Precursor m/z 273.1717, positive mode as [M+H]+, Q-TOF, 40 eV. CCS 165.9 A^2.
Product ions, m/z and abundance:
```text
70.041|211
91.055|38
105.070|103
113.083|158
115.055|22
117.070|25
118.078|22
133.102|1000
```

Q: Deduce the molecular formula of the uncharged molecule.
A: C15H20N4O
Q: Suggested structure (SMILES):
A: Cc1cc(C)c(CC(=O)N(C)Cc2nnc[nH]2)c(C)c1
